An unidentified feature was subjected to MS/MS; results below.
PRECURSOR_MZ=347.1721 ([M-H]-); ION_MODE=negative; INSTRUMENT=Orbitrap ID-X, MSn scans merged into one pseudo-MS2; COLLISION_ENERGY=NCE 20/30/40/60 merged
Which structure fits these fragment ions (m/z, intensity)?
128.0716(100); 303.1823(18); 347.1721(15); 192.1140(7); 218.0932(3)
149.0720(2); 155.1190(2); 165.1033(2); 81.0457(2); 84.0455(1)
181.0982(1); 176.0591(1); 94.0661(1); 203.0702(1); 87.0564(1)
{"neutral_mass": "348.1798", "precursor_ion": "C17H23N4O4-", "fragments": "303.1823 C16H23N4O2-, 218.0932 C11H12N3O2-, 192.1140 C10H14N3O-, 128.0716 C6H10NO2-", "neutral_losses": "CO2 (carbon dioxide) to 303.1823", "formula": "C17H24N4O4", "rdbe": "8", "groups": "carboxylic acid; amide; piperidine; pyrazole", "smiles": "CN(CC(=O)N1CCCC(C(=O)O)C1)C(=O)C1CC1c1cnn(C)c1"}
